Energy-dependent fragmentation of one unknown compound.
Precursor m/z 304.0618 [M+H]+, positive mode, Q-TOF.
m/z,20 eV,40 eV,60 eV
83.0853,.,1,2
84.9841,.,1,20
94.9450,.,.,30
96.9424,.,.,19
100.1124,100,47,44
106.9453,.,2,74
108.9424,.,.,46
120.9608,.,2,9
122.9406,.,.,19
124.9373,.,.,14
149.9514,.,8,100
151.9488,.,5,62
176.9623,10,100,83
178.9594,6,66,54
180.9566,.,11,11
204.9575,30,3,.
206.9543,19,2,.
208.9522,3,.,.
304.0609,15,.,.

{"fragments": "204.9575 C6H3Cl2N2O2+; 176.9623 C5H3Cl2N2O+; 100.1124 C6H14N+", "formula": "C12H15Cl2N3O2", "name": "2-[2-(azepan-1-yl)-2-oxoethyl]-4,5-dichloro-2,3-dihydropyridazin-3-one", "smiles": "O=C(Cn1ncc(Cl)c(Cl)c1=O)N1CCCCCC1"}
